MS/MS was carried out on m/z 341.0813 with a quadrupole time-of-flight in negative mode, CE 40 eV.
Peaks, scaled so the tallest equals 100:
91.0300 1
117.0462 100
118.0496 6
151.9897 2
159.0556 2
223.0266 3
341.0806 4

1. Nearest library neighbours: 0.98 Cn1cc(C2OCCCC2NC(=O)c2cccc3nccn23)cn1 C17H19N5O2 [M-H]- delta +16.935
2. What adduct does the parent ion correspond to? [M-H]-
3. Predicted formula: C17H15ClN4O2
4. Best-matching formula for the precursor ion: C17H14ClN4O2-
5. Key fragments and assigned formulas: 117.0462 C7H5N2-
6. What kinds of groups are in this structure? amide; benzene ring; pyridine; imidazole; aryl chloride
7. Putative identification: N-[3-chloro-4-(dimethylcarbamoyl)phenyl]imidazo[1,2-a]pyridine-6-carboxamide
8. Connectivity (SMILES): CN(C)C(=O)c1ccc(NC(=O)c2ccc3nccn3c2)cc1Cl
